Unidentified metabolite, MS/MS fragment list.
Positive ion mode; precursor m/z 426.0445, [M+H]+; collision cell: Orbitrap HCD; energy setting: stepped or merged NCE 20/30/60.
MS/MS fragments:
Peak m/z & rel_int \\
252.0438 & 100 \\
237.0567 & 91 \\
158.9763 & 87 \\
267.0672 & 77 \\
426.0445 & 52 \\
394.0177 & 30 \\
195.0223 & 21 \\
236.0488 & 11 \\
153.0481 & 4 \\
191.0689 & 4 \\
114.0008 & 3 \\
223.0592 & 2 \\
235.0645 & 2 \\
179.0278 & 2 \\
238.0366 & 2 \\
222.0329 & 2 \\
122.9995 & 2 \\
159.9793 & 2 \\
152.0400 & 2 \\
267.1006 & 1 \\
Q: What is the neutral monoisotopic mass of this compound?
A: 425.0368
Q: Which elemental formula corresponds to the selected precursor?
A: C18H18Cl2N3O3S+
Q: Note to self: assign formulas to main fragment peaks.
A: 394.0177 C17H14Cl2N3O2S+, 252.0438 C10H10N3O3S+, 236.0488 C10H10N3O2S+, 191.0689 C9H9N3O2+, 158.9763 C7H5Cl2+
Q: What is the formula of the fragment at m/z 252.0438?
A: C10H10N3O3S+
Q: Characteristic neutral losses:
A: CH4O (methanol) to 394.0177
Q: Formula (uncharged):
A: C18H17Cl2N3O3S
Q: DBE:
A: 11
Q: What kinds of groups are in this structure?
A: methoxy, thioether, benzene ring, pyridine, pyrimidine, aryl chloride
Q: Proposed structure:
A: COCc1cnc2c(c1SCc1ccc(Cl)cc1Cl)c(=O)n(C)c(=O)n2C
